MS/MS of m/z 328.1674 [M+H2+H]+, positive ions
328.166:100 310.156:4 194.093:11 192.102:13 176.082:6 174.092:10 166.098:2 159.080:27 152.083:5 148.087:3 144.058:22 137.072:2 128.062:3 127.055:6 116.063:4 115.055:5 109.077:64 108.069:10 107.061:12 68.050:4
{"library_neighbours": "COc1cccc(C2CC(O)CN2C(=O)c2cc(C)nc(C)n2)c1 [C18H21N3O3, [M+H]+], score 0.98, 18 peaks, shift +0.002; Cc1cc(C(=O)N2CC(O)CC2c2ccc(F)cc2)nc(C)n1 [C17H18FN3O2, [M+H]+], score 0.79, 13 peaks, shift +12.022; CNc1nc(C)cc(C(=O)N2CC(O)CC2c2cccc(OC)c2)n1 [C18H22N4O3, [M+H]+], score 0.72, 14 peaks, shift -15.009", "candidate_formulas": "C14H25ClFNO4 (-3.5 ppm), C15H23N3O3S (-4.7 ppm), C16H21F2N3S (+6.3 ppm); 37 CHNOPSFCl formulas within 10 ppm", "formula": "C15H23N3O3S", "fragments": "109.077 C6H9N2+; 108.069 C6H8N2+; 107.061 C6H7N2+; 68.050 C4H6N+", "smiles": "Cc1cccc(N2CCC(NC(=O)C(C)S(C)(=O)=O)CC2)n1", "instrument": "Bruker timsTOF Pro 2", "collision_energy": "stepped 20/40/60 eV", "ccs": "174.9"}
